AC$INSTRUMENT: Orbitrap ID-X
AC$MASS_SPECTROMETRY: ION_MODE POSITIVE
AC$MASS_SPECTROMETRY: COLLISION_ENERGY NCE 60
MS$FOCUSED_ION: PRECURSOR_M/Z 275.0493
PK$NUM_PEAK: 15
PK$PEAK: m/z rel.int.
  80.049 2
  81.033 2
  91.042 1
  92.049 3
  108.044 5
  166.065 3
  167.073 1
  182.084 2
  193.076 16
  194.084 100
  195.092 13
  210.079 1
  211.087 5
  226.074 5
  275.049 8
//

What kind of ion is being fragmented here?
[M+H]+
Formula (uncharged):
C13H10N2O3S
Translate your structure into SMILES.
O=S(=O)(O)c1ccc2nc(-c3ccccc3)[nH]c2c1
What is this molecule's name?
Ensulizole
